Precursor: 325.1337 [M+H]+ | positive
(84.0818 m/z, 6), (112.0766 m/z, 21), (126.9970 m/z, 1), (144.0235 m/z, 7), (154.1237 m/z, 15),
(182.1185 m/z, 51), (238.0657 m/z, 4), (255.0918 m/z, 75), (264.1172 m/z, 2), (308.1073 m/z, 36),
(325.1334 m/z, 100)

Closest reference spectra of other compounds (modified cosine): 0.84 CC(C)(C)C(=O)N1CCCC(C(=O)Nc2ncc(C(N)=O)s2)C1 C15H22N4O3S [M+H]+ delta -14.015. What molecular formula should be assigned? C14H20N4O3S. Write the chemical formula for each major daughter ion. 308.1073 C14H18N3O3S+, 255.0918 C10H15N4O2S+, 238.0657 C10H12N3O2S+, 182.1185 C10H16NO2+, 154.1237 C9H16NO+, 144.0235 C4H6N3OS+, 112.0766 C6H10NO+, 84.0818 C5H10N+. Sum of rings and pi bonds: 7. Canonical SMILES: s1cc(C(N)=O)nc1NC(=O)C1CCCN(C(=O)CCC)C1. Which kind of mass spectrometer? Bruker timsTOF Pro 2. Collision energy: 20 eV. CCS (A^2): 172.6.
